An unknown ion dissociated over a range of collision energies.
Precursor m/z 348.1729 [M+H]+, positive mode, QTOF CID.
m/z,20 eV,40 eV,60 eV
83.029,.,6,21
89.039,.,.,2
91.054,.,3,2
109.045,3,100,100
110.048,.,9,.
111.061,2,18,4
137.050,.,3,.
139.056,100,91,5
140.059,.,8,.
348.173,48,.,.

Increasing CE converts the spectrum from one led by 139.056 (C8H8FO+) to one led by 109.045 (C7H6F+).
Product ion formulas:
139.056 C8H8FO+, 111.061 C7H8F+, 109.045 C7H6F+, 83.029 C5H4F+
Composition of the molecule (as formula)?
C18H22FN3O3
Known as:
1-(3,5-dimethyl-1,2-oxazole-4-carbonyl)-4-[(5-fluoro-2-methoxyphenyl)methyl]piperazine
What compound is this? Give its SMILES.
N1(Cc2cc(F)ccc2OC)CCN(C(=O)c2c(C)noc2C)CC1
